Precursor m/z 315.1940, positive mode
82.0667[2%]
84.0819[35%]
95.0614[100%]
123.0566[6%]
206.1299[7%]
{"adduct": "[M+H]+", "neutral_mass": "314.1855", "formula": "C16H22N6O", "fragments": "206.1299 C11H16N3O+, 95.0614 C5H7N2+, 84.0819 C5H10N+", "smiles": "Cn1nccc1CC(=O)N1CCCC1Cn1cc(C2CC2)nn1", "instrument": "Bruker timsTOF Pro 2", "collision_energy": "60 eV", "ccs": "165.6"}
